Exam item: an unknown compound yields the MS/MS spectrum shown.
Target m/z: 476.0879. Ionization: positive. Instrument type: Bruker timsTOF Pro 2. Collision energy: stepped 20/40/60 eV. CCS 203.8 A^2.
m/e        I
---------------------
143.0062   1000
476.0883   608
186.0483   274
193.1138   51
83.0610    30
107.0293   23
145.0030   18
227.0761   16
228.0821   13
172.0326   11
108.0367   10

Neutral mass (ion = [M+H]+): 476.0879 - 1.0073 = 475.0806 Da.
Formula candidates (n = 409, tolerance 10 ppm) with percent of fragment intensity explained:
C18H15FN7O6P +0.2 ppm, 100%
C19H15ClFN7O5 -0.2 ppm, 100%
C18H15F2N9OS2 -0.6 ppm, 100%
C19H14F5N3O6 +0.7 ppm, 100%
C19H23ClFN3O4S2 +0.8 ppm, 100%
Candidates C19H23ClFN3O4S2 and C19H14F5N3O6 share identical fragment coverage; final call C19H23ClFN3O4S2 (+0.8 ppm, RDBE 9).
Sub-formulas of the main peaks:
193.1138 C11H14FN2+, loss of C8H10ClNO4S2
186.0483 C9H10ClFN+, loss of C10H14N2O4S2
143.0062 C7H5ClF+, loss of C12H19N3O4S2
83.0610 C4H7N2+, loss of C15H17ClFNO4S2
The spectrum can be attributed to 3-({4-[(2-chloro-6-fluorophenyl)methyl]piperazin-1-yl}sulfonyl)-N,N-dimethylbenzene-1-sulfonamide, C19H23ClFN3O4S2, CN(C)S(=O)(=O)c1cccc(S(=O)(=O)N2CCN(Cc3c(F)cccc3Cl)CC2)c1.
